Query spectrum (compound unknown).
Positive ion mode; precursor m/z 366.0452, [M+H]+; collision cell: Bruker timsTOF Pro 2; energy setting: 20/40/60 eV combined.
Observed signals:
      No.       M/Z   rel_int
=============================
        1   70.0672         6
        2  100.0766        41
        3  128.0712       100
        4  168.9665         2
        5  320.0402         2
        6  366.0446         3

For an [M+H]+ ion, the uncharged species has mass 366.0452 - 1.0073 = 365.0379 Da.
The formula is C15H16BrN3O3 (+1.2 ppm, RDBE 9).
Consistent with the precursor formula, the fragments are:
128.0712 C6H10NO2+, loss of C9H7BrN2O
100.0766 C5H10NO+, loss of C10H7BrN2O2
70.0672 C4H8N+, loss of C11H9BrN2O3; pyrrolinium (proline/pyrrolidine immonium)
The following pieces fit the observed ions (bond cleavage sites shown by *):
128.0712 *CN1CCCC1C(=O)O
100.0766 *C(=O)C1CCCN1*
70.0672 *C1CCCN1*
Everything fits C1CCN(Cc2nc(Cc3cccc(Br)c3)no2)C1C(=O)O, a C15H16BrN3O3 molecule.
Exact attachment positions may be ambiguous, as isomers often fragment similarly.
